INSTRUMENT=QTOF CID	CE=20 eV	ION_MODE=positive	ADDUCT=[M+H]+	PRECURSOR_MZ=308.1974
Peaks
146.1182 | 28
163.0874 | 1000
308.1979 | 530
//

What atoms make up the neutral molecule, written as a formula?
C16H25N3O3
Determine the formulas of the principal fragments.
163.0874 C9H11N2O+
Structure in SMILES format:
CCOCC1CN(C(=O)Nc2c(C)cc(C)nc2C)CCO1
